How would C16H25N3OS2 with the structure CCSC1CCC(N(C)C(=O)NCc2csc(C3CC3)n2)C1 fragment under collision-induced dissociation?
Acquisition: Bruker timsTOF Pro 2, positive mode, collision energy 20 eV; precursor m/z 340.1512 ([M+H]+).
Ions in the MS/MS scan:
129.074[42]; 138.038[200]; 160.116[665]; 181.044[1000]; 186.096[63]; 340.153[126]
Collision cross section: 182.7
